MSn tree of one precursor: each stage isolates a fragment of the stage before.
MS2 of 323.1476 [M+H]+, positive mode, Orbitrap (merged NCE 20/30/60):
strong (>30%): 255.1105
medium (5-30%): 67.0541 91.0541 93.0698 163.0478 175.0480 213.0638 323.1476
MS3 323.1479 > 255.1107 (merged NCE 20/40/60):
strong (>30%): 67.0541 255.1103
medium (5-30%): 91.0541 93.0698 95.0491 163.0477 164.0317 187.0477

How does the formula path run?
C16H18F3N4+ -(C3H4N2)-> C13H14F3N2+
Candidate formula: C16H17F3N4. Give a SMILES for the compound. FC(F)(F)c1ccnc(N2C3CCC2CC(n2cccn2)C3)c1.
